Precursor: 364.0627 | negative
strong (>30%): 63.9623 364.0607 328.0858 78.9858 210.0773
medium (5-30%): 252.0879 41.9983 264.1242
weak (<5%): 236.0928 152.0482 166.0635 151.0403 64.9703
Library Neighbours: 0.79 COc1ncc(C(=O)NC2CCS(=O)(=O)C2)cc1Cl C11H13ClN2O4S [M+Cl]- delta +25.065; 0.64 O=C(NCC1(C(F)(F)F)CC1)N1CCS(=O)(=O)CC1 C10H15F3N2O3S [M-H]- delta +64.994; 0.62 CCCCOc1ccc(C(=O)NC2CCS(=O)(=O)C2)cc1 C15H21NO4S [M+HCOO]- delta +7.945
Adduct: [M+Cl]-
Formula: C14H19NO6S
Diagnostic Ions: 41.9983 = cyanate
Smiles: COc1cc(C(=O)NC2CCS(=O)(=O)C2)cc(OC)c1OC
Instrument: Orbitrap ID-X, MSn scans merged into one pseudo-MS2
Collision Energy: NCE 15/20/40/60 merged
